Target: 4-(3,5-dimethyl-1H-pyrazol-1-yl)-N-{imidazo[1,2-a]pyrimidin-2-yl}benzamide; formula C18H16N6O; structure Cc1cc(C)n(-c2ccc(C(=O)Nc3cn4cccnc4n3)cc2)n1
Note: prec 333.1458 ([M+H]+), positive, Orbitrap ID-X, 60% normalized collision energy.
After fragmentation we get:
above 30% of base peak at m/z 161.0459 [C7H5N4O+] 106.0400 81.0448 [C4H5N2+] 133.0509 [C6H5N4+] 199.0867 [C12H11N2O+].
5-30% at m/z 171.0919 [C11H11N2+] 130.0653 97.0398.
